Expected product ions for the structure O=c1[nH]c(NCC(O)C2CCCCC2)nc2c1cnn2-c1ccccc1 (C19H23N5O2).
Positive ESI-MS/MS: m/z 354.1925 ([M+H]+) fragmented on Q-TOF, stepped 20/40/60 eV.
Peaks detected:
354.193: 100%
240.089: 78%
211.063: 60%
336.183: 53%
254.104: 23%
228.089: 11%
183.068: 10%
156.056: 9%
186.067: 9%
129.046: 9%
158.072: 4%
144.056: 3%
131.061: 2%
Collision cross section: 287.7
